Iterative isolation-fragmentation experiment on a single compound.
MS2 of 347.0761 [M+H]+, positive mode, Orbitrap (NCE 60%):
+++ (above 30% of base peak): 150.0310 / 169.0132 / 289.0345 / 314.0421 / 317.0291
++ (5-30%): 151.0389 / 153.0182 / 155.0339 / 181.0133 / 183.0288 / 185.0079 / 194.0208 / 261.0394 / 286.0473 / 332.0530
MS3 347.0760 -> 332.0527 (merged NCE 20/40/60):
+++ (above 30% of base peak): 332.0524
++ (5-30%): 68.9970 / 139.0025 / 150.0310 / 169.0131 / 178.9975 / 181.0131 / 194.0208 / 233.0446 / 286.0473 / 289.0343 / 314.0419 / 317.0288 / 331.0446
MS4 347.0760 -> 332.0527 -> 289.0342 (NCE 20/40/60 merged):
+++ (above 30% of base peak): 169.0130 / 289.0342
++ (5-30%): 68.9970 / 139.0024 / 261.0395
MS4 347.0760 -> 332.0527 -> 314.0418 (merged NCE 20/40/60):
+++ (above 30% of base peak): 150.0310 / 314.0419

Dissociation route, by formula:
C17H15O8+ -(CH3)-> C16H12O8+ -(C2H3O)-> C14H9O7+
C17H15O8+ -(CH3)-> C16H12O8+ -(H2O)-> C16H10O7+
- Elemental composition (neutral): C17H14O8
- Pathway, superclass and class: Shikimates and Phenylpropanoids; Flavonoids; Flavones
- Name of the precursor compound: Ganhuangenin
- In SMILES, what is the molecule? Oc1cc(O)c(OC)c2oc(-c3c(O)ccc(O)c3OC)cc(=O)c12
- Which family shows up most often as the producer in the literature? Lamiaceae
